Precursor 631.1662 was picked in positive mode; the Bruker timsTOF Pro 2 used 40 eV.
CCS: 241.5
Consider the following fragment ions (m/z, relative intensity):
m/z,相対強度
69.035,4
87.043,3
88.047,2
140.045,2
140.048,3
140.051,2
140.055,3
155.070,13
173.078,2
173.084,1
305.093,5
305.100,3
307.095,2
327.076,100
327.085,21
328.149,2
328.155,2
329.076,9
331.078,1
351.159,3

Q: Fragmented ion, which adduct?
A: [2M+Na]+
Q: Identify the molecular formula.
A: C15H16N2O3S
Q: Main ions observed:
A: 140.048 C8H7NNa+
Q: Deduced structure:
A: c1(C(C)C)nc(COc2cccc3c2NC(=O)CO3)cs1
Q: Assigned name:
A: 5-{[2-(propan-2-yl)-1,3-thiazol-4-yl]methoxy}-3,4-dihydro-2H-1,4-benzoxazin-3-one
